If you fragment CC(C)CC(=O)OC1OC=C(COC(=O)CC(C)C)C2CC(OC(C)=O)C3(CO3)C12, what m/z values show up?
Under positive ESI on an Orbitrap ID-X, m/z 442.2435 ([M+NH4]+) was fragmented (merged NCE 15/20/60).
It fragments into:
(57.0697,50) [C4H9+]|(79.0540,15) [C6H7+]|(85.0648,18) [C5H9O+]|(103.0540,10)|(105.0697,81) [C8H9+]|(133.0649,34) [C9H9O+]|(149.0599,16) [C9H9O2+]|(151.0756,12) [C9H11O2+]|(161.0599,77) [C10H9O2+]|(179.0707,16) [C10H11O3+]|(238.1080,20)|(323.1495,100) [C17H23O6+]
